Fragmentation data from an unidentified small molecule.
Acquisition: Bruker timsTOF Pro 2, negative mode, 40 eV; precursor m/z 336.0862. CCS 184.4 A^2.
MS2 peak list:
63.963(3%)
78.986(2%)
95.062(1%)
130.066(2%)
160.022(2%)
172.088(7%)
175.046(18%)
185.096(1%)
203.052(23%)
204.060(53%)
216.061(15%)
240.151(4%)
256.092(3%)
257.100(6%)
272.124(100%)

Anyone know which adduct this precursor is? [M-H]-
Molecular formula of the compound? C15H19N3O2S2
What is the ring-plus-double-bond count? 8
Q: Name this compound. 3-({[5-(4-ethylphenyl)-4H-1,2,4-triazol-3-yl]sulfanyl}methyl)-3-methyl-1lambda6-thietane-1,1-dione
Structure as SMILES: CCc1ccc(-c2nnc(SCC3(C)CS(=O)(=O)C3)[nH]2)cc1
